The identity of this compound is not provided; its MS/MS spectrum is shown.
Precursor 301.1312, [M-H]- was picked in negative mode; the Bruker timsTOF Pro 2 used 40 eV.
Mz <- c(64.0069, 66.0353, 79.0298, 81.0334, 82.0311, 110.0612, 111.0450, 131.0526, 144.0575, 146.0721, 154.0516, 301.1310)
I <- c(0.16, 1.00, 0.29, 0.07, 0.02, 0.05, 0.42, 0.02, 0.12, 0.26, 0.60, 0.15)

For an [M-H]- ion, the uncharged species has mass 301.1312 + 1.0073 = 302.1385 Da.
Accurate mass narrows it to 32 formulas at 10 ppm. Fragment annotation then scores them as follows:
C12H19FN4O4 -1.8 ppm, 100%
C15H18N4O3 +1.9 ppm, 99%
C13H23N2O4P -3.5 ppm, 99%
C14H23ClN2O3 -4.1 ppm, 100%
C9H19N8O2P +5.4 ppm, 99%
Candidate C15H18N4O3 preferred (+1.9 ppm, RDBE 9); candidates such as C12H19FN4O4 achieve the same coverage only with more heteroatom kinds.
Assigned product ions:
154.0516 C7H8NO3-, loss of C8H9N3
146.0721 C8H8N3-, loss of C7H9NO3
144.0575 C8H6N3-, loss of C7H11NO3
111.0450 C6H7O2-, loss of C9H10N4O
110.0612 C6H8NO-, loss of C9H9N3O2
81.0334 C5H5O-, loss of C10H12N4O2
79.0298 C4H3N2-, loss of C11H14N2O3
66.0353 C4H4N-, loss of C11H13N3O3
Interpreted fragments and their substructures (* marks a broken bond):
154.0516 *C(=O)NC1CCC(C(=O)O)C1
146.0721 *c1cnn(C)c1-n1cccc1
144.0575 *c1cnn(C)c1-n1cccc1
111.0450 *C1CCC(C(=O)O)C1
This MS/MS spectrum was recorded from Cn1ncc(C(=O)NC2CCC(C(=O)O)C2)c1-n1cccc1, which has the formula C15H18N4O3.
